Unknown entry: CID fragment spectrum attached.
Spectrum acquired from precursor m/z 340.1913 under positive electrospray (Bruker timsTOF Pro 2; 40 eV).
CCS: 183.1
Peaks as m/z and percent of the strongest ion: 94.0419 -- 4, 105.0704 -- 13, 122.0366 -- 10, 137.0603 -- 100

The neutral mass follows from [M+H]+ as 340.1913 - 1.0073 = 339.1840 Da.
formula_candidates=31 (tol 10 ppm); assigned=C21H25NO3; error=+1.7 ppm; rdbe=10
Major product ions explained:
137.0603 C8H9O2+, loss of C13H17NO
122.0366 C7H6O2+, loss of C14H20NO
105.0704 C8H9+, loss of C13H17NO3
94.0419 C6H6O+, loss of C15H20NO2
Product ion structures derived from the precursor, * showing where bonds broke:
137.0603 *Cc1ccc(O)c(OC)c1
122.0366 *c1ccc(O)c(OC)c1
105.0704 *C(C)c1ccccc1
94.0419 *c1ccc(O)c(*)c1
Hit: N-cyclopropyl-N-[(4-hydroxy-3-methoxyphenyl)methyl]-3-phenylbutanamide, C21H25NO3, COc1cc(CN(C(=O)CC(C)c2ccccc2)C2CC2)ccc1O
